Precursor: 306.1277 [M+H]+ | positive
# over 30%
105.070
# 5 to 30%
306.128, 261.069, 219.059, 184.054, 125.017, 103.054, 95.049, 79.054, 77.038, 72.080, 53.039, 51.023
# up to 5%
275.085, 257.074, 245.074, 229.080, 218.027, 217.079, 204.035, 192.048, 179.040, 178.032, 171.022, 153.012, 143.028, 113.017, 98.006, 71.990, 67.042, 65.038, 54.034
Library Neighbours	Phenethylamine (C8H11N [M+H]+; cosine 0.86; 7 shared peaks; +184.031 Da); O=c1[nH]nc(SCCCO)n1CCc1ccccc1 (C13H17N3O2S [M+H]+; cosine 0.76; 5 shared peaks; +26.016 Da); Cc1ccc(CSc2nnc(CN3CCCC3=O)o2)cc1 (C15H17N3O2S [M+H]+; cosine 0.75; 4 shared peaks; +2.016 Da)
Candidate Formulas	C11H22ClF2NO4 (-0.4 ppm), C15H19N3O2S (+2.1 ppm), C12H18ClF2N5 (-4.8 ppm), C10H20ClN7S (+4.9 ppm); 21 CHNOPSFCl formulas within 5 ppm
Formula	C15H19N3O2S
Fragments	105.070 C8H9+; 79.054 C6H7+; 77.038 C6H5+
Diagnostic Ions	77.038 = phenyl
Smiles	c1(CSc2ncc(CO)n2CC(=O)NC)ccccc1C
Instrument	Orbitrap ID-X, MSn scans merged into one pseudo-MS2
Collision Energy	NCE 20/30/40/60 merged
